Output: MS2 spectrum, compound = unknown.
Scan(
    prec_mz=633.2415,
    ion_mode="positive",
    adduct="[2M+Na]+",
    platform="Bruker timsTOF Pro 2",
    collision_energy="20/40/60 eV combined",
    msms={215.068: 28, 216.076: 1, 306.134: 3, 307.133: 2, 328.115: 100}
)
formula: C16H19NO5
smiles: O=C(O)C1COCCN1C(=O)COc1ccc2c(c1)CCC2
